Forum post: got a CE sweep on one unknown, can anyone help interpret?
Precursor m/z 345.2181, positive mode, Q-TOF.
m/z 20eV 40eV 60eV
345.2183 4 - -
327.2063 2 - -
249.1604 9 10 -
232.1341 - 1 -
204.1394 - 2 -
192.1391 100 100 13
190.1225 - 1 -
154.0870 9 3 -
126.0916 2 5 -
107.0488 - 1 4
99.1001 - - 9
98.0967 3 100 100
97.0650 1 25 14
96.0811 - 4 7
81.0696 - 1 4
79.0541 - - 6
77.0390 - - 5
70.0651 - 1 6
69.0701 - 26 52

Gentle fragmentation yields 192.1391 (C12H18NO+) as the main ion, while stronger fragmentation makes 98.0967 (C6H12N+) the main ion.
Adduct	[M+H]+
Formula	C20H28N2O3
Smiles	O=C(NCC(=O)N1CCC(COc2ccccc2)CC1)C1CCCC1
